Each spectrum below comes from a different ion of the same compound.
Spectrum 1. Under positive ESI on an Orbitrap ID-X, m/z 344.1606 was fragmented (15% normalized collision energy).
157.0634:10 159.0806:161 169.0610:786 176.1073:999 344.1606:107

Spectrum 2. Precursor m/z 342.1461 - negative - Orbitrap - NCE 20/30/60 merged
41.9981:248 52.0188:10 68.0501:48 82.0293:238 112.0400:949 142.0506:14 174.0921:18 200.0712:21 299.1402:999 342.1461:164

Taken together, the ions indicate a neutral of 343.1533 from 344.1606 as [M+H]+, 343.1534 from 342.1461 as [M-H]-.
FORMULA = C18H21N3O4
FRAGMENTS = from the [M-H]- precursor, 41.9981 CNO-
SMILES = c1cc2c(cc1C(=O)NCc1cn(CCO)c(=O)[nH]c1=O)CCCC2
